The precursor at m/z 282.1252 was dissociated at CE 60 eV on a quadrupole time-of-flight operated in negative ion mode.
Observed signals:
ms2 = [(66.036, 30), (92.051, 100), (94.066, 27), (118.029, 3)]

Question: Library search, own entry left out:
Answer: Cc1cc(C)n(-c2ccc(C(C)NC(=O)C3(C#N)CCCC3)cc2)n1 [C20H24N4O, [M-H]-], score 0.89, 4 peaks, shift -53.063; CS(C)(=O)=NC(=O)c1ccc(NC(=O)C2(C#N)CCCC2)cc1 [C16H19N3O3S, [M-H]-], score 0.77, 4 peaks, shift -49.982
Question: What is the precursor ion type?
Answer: [M-H]-
Question: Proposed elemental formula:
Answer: C16H17N3O2
Question: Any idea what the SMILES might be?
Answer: CN1Cc2c(NC(=O)C3(C#N)CCCC3)cccc2C1=O
